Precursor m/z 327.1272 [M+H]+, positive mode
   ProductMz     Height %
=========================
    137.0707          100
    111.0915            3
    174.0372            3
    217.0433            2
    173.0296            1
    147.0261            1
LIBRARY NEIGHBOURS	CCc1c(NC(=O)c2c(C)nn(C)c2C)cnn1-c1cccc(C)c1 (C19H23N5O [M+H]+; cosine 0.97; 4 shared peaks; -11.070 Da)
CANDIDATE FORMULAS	C17H18N4OS (-0.6 ppm), C11H17F3N4O4 (-0.8 ppm), C17H24ClO2P (-1.0 ppm), C9H20ClFN8S (-1.5 ppm), C14H25ClFO3P (-4.5 ppm); 26 CHNOPSFCl formulas within 5 ppm
FORMULA	C17H18N4OS
FRAGMENTS	137.0707 C7H9N2O+; 111.0915 C6H11N2+
RDBE	11
SMILES	Cc1nn(C)c(C)c1C(=O)NCc1cncc(-c2cccs2)c1
INSTRUMENT	Orbitrap ID-X
COLLISION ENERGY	60% (normalized)
